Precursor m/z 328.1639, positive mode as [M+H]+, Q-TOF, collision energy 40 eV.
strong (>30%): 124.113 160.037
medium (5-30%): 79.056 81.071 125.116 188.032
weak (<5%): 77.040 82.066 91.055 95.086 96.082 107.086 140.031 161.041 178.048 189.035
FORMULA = C16H20F3N3O
SMILES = NC1CC12CCC(NC(=O)Cc1cccc(C(F)(F)F)n1)CC2
